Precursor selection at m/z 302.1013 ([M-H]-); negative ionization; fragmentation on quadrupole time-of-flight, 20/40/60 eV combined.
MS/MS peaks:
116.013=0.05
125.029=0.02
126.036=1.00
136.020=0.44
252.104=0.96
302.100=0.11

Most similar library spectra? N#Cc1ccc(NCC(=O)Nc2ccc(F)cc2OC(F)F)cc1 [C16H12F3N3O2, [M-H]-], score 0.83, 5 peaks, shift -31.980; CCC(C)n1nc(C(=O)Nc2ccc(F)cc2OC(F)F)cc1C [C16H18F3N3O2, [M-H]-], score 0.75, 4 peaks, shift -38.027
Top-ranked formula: C14H16F3NO3
Assigned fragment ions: 252.104 C13H15FNO3-; 136.020 C7H3FNO-; 126.036 C6H5FNO-; 116.013 C7H2NO-
Structural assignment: O=C(CCC1CCCO1)Nc1ccc(F)cc1OC(F)F
Structure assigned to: N-[2-(difluoromethoxy)-4-fluorophenyl]-3-(oxolan-2-yl)propanamide
